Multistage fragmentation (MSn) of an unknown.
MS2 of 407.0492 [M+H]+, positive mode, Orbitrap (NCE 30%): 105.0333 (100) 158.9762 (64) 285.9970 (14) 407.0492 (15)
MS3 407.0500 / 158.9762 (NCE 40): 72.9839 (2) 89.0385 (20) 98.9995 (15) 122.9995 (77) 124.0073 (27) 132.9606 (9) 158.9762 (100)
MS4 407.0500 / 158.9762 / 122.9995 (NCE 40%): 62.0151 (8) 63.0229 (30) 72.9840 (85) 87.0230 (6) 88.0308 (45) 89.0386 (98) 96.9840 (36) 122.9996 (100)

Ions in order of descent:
C18H17Cl2N4OS+, minus C11H12N4OS gives C7H5Cl2+, minus ClH gives C7H4Cl+
Provide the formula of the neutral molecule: C18H16Cl2N4OS. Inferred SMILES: Cn1c(CNC(=O)c2ccccc2)nnc1SCc1ccc(Cl)c(Cl)c1.
